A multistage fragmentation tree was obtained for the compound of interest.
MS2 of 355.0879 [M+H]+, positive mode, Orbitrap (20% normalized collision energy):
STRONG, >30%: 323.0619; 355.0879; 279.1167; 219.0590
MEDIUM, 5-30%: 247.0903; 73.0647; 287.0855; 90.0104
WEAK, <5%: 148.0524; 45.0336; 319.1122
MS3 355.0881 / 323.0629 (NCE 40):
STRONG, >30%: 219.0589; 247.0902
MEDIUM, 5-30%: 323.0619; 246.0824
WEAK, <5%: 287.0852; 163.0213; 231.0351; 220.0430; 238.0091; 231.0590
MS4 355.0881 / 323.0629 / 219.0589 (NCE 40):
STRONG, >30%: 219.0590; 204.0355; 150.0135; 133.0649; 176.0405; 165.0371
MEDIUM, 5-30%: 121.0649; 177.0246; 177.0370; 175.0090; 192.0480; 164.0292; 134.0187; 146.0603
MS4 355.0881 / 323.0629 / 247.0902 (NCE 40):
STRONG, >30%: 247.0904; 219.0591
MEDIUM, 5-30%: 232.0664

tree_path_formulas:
C16H20ClN2O3S+, minus CH4O gives C15H16ClN2O2S+, minus C4H5ClO gives C11H11N2OS+
C16H20ClN2O3S+, minus CH4O gives C15H16ClN2O2S+, minus C2HClO gives C13H15N2OS+
FORMULA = C16H19ClN2O3S
CLASS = Anisoles
SMILES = COCCCN(C(=O)CCl)c1nc(-c2ccc(OC)cc2)cs1
